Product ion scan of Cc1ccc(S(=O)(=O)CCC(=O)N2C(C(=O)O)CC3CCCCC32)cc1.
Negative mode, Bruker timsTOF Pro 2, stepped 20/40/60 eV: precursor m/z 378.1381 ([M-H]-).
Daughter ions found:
- tall: 155.0177 [C7H7O2S-]
- medium: 222.1143 [C12H16NO3-]; 91.0560 [C7H7-]
- short: 63.9631 [O2S-]; 178.1234 [C11H16NO-]
CCS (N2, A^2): 187.4
